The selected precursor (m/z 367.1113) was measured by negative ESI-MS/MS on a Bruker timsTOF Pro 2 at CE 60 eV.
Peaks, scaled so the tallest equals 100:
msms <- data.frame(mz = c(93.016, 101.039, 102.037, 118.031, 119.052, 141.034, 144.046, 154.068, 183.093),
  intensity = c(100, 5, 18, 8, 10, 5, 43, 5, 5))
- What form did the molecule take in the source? [M+HCOO]-
- Formula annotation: C16H16F2N2O3
- Identify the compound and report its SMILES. O=C(CCc1ncc(-c2ccccc2)o1)N1CC(O)(C(F)F)C1
